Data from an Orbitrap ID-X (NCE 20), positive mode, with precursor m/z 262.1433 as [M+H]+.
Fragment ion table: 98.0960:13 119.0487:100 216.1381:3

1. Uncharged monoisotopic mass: 261.1365
2. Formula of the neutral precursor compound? C15H19NO3
3. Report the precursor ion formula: C15H20NO3+
4. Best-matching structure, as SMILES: c1(C)ccccc1C(=O)NC1(C(=O)O)CCCCC1
